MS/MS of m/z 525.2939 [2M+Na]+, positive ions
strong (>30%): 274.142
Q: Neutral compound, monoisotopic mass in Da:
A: 251.1521
Q: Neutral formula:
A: C14H21NO3
Q: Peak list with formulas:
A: 274.142 C14H21NNaO3+
Q: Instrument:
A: Bruker timsTOF Pro 2
Q: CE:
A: 40 eV
Q: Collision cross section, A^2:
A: 222.2
